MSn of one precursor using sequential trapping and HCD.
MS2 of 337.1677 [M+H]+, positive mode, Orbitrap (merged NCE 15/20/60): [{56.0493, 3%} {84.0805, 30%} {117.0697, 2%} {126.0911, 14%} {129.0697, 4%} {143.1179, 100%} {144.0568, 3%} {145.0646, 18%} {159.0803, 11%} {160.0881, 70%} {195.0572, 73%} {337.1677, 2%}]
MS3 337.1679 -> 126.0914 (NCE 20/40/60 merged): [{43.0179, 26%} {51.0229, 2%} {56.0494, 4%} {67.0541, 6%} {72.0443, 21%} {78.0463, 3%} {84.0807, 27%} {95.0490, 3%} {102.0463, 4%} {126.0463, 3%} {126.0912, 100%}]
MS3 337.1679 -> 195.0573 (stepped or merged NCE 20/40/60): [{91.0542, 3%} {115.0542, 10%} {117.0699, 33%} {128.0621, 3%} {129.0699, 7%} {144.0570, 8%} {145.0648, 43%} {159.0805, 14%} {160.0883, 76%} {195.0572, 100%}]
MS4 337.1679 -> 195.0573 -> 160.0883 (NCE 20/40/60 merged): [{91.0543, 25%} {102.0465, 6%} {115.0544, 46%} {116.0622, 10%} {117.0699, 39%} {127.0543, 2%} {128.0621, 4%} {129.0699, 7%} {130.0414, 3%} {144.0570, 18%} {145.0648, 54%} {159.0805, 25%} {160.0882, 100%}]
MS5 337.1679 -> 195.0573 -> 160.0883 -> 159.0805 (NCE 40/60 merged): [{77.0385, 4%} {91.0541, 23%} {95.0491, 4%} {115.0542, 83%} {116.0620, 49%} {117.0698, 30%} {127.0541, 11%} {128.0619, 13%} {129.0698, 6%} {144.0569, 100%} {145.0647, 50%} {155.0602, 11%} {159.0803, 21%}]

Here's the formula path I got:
C18H26ClN2O2+ -(C11H14ClNO)-> C7H12NO+
C18H26ClN2O2+ -(C7H14N2O)-> C11H12ClO+ -(Cl)-> C11H12O+ -(H)-> C11H11O+
1. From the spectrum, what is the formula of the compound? C18H25ClN2O2
2. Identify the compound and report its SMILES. COc1ccc2c(c1Cl)C(NC1CCN(C(C)=O)CC1)CCC2
